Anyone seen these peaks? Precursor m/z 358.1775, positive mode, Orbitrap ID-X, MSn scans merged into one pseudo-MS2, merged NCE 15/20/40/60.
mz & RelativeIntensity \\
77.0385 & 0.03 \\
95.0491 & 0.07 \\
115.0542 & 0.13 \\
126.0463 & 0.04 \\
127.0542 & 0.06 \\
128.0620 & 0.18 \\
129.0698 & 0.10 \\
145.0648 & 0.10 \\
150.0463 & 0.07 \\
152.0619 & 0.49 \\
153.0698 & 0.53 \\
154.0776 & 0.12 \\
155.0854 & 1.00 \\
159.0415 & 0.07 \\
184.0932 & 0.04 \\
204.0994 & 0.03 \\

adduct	[M+H]+
formula	C22H22F3N
smiles	CC(NCCCc1cccc(C(F)(F)F)c1)c1cccc2ccccc12
name	Cinacalcet
